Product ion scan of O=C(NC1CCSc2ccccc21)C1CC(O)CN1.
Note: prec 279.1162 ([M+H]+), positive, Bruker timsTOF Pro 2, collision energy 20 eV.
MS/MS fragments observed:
|Ion m/z|abundance|label|
|:-:|:-:|:-:|
|149.042|100|C9H9S+|
|131.082|26|C5H11N2O2+|
|86.060|16|C4H8NO+|
|279.119|4|C14H19N2O2S+|
|151.041|4||
